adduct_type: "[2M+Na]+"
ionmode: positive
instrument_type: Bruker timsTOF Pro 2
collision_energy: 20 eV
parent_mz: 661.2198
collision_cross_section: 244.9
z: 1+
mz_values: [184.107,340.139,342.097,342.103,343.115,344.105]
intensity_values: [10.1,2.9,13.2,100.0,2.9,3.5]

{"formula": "C13H16F3N3O3", "smiles": "COc1cc(C(F)(F)F)ncc1NC(=O)N1CCOCC1C"}
